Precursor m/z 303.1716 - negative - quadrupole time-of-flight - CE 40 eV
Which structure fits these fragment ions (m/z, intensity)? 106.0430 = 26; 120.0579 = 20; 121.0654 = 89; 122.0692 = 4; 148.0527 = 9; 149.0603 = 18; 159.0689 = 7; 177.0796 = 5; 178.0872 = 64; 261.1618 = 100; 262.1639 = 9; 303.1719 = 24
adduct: [M-H]-
formula: C17H24N2O3
fragments: 261.1618 C15H21N2O2-; 178.0872 C10H12NO2-; 159.0689 C10H9NO-; 149.0603 C9H9O2-; 148.0527 C9H8O2-; 121.0654 C8H9O-; 120.0579 C8H8O-; 106.0430 C7H6O-
smiles: CCc1ccc(C(=O)N(C)CC2CCN(C(C)=O)C2)c(O)c1
